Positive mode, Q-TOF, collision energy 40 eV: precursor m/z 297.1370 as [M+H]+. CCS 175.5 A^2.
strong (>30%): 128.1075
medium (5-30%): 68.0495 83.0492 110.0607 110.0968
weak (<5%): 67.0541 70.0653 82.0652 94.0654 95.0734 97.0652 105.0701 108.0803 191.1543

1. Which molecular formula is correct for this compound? C15H21ClN2O2
2. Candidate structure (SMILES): O=C(CCN1CCC(CO)CC1)Nc1ccc(Cl)cc1
3. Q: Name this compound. N-(4-chlorophenyl)-3-[4-(hydroxymethyl)piperidin-1-yl]propanamide
